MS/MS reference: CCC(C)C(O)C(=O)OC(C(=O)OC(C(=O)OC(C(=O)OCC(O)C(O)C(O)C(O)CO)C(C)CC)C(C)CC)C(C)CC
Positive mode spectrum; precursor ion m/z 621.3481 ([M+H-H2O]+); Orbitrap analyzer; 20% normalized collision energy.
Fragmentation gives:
{229.144, 100} "C12H21O4+"
{173.154, 90} "C10H21O2+"
{87.080, 28} "C5H11O+"
{261.133, 25} "C12H21O6+"
{129.054, 18} "C6H9O3+"
{375.203, 15} "C18H31O8+"
{343.212, 14} "C18H31O6+"
{69.070, 10} "C5H9+"
{279.144, 8} "C12H23O7+"
{147.065, 7} "C6H11O4+"
{393.211, 6} "C18H33O9+"
{81.033, 6} "C5H5O+"
